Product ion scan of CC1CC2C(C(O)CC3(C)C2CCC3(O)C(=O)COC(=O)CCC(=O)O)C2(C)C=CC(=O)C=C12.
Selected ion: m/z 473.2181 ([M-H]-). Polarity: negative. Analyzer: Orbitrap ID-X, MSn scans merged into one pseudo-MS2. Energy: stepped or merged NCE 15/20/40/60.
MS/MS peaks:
| m/z | rel. int. |
|---|---|
| 373.2008 | 47 |
| 343.1901 | 999 |
| 341.1743 | 86 |
| 327.1586 | 33 |
| 309.1483 | 237 |
| 294.1251 | 286 |
| 201.0911 | 41 |
| 193.0651 | 98 |
| 186.0677 | 57 |
| 159.0443 | 62 |
| 135.0809 | 60 |
| 125.0602 | 133 |
